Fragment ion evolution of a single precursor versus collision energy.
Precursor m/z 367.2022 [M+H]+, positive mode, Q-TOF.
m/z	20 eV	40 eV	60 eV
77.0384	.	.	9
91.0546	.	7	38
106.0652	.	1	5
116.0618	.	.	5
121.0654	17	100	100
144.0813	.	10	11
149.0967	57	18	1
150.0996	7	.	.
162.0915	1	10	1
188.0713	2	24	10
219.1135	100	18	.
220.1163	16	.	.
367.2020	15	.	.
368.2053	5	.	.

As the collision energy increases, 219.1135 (C12H15N2O2+) gives way to 121.0654 (C8H9O+) as the dominant ion.
1. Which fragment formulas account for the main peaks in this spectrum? 219.1135 C12H15N2O2+, 188.0713 C11H10NO2+, 162.0915 C10H12NO+, 149.0967 C10H13O+, 144.0813 C10H10N+, 121.0654 C8H9O+, 91.0546 C7H7+
2. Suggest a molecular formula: C22H26N2O3
3. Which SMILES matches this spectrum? CCC(c1cccc(OC)c1)N(C)C(=O)c1ccc2c(c1)CCCC(=O)N2
